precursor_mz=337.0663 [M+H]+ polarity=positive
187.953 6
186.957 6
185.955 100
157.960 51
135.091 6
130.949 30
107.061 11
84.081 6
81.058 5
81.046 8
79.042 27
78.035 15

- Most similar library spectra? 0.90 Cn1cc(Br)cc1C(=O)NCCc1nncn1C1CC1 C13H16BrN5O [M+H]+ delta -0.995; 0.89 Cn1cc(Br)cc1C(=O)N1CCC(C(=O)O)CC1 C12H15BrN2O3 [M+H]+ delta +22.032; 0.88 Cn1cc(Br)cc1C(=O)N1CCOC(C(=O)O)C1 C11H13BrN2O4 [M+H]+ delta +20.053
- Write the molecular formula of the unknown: C14H17BrN4O
- What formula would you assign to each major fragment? 185.955 C6H5BrNO+, 157.960 C5H5BrN+, 79.042 C5H5N+
- Compound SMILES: [nH]1ccnc1C1CCCCN1C(=O)c1cc(Br)cn1C
- MS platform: Bruker timsTOF Pro 2
- Which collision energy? 60 eV
- CCS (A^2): 171.7
